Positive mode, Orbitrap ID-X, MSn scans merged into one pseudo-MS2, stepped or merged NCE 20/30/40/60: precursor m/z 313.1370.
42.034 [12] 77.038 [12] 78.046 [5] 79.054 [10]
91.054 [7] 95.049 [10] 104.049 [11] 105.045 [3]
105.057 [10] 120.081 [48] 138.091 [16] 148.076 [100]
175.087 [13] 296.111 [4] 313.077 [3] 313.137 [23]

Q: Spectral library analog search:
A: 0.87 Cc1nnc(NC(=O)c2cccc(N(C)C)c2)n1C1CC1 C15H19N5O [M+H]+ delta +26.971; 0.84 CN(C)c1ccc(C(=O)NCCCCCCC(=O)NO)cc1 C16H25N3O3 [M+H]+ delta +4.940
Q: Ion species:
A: [M+H-H2O]+
Q: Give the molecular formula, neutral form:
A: C18H22N2O2S
Q: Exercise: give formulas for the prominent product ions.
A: 175.087 C10H11N2O+; 148.076 C9H10NO+; 120.081 C8H10N+
Q: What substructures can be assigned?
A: amide, alcohol, aniline nitrogen, benzene ring, thiophene
Q: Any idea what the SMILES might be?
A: CN(C)c1cccc(C(=O)NCC2(O)CCCc3sccc32)c1
